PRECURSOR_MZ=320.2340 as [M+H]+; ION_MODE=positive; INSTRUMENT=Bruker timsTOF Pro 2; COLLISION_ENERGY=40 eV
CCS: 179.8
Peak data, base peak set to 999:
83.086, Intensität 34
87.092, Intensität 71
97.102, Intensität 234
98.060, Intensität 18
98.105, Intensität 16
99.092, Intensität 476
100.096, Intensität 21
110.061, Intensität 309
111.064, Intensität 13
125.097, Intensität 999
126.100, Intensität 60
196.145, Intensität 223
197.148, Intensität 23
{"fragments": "196.145 C10H18N3O+; 125.097 C8H13O+; 110.061 C6H8NO+; 99.092 C5H11N2+; 97.102 C7H13+", "formula": "C18H29N3O2", "rdbe": "6", "groups": "amide; tertiary amine; piperazine", "smiles": "Cc1nc(CN2CCN(C(=O)C3C(C)(C)C3(C)C)CC2)oc1C"}
